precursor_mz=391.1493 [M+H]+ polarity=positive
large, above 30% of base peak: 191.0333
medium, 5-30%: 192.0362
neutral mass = 390.1413
formula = C20H23FN2O3S
precursor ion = C20H24FN2O3S+
smiles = CC(C)(C(=O)O)C(=O)N1CCN(Cc2ccc(-c3cccc(F)c3)s2)CC1
instrument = Bruker timsTOF Pro 2
collision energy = 20 eV
ccs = 194.3
